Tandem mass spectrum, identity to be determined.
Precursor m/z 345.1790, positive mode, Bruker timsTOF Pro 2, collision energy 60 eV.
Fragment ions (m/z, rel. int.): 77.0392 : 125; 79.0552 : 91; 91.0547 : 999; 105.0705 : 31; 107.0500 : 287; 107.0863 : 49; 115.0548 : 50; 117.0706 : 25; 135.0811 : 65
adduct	[M+H]+
formula	C17H23F3N2O2
smiles	N1(C(C)=O)CC(NCc2ccccc2OCC)CCC1C(F)(F)F
